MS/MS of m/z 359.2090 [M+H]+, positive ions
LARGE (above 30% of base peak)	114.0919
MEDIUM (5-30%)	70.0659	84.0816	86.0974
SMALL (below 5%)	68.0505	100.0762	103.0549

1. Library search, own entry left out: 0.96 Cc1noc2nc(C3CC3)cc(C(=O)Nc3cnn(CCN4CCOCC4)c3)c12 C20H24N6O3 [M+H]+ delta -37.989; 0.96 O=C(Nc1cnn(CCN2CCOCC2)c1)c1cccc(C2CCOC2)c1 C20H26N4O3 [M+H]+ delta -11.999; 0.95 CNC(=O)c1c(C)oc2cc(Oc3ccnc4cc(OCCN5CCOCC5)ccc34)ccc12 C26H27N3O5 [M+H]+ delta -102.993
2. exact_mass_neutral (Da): 358.2005
3. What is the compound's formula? C19H26N4O3
4. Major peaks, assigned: 114.0919 C6H12NO+; 84.0816 C5H10N+; 70.0659 C4H8N+
5. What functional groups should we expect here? amide; methoxy; tertiary amine; benzene ring; morpholine; pyrazole
6. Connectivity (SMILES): c1(C(C)(OC)C(=O)Nc2cnn(CCN3CCOCC3)c2)ccccc1
7. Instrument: Bruker timsTOF Pro 2
8. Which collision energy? 60 eV
